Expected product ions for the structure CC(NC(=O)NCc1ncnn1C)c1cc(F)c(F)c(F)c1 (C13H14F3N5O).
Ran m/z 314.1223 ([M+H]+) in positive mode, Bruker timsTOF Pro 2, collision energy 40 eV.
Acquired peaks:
84.056: 83 C3H6N3+
96.056: 100
109.045: 2
113.083: 48 C4H9N4+
119.030: 4
139.036: 8 C8H5F2+
139.062: 9 C5H7N4O+
159.042: 25 C8H6F3+
